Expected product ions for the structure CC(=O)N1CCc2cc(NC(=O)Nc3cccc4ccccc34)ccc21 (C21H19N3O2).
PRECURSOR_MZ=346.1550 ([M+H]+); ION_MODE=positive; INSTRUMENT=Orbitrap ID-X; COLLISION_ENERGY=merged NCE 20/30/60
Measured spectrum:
Ion m/z,norm. int.
346.1546,0.708
203.0813,0.107
177.1022,0.178
161.0708,0.051
155.0602,0.093
145.0647,0.057
144.0806,1.000
143.0728,0.093
135.0915,0.067
133.0758,0.047
117.0697,0.069
